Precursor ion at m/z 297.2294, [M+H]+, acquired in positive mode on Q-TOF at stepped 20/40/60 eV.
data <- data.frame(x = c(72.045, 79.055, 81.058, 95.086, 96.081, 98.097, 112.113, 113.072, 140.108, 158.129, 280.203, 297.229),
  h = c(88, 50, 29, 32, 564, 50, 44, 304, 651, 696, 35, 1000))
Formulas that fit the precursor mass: C8H28N10S (+0.7 ppm), C15H28N4O2 (+3.0 ppm), C10H29ClN8 (+5.9 ppm), C8H25FN10O (+8.2 ppm); 6 CHNOPSFCl formulas within 10 ppm. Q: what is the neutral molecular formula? C15H28N4O2. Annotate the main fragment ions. 158.129 C7H16N3O+, 140.108 C8H14NO+, 113.072 C5H9N2O+, 96.081 C6H10N+, 72.045 C3H6NO+. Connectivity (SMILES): C1CCC(CC(=O)N2CCN(C(=O)N(C)C)CC2)CCN1.
